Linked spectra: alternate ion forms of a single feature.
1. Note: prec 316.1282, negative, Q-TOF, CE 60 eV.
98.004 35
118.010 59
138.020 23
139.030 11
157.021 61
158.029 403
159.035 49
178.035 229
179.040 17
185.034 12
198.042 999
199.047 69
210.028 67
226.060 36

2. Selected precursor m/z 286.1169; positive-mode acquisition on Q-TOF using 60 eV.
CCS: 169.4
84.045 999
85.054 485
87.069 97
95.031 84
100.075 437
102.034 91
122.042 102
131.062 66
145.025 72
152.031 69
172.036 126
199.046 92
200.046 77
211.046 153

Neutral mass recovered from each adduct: 317.1355 from 316.1282 as [M-H]-, 317.1358 from 286.1169 as [M+H-CH3OH]+.
1. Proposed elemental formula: C14H18F3N3O2
2. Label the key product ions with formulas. from the [M-H]- precursor, 210.028 C9H3F3N3-, 198.042 C9H5F3N2-, 178.035 C9H4F2N2-, 158.029 C9H3FN2-, 157.021 C9H2FN2-
3. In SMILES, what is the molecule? COC(CN(C)Cc1nc2cc(C(F)(F)F)ccc2[nH]1)OC
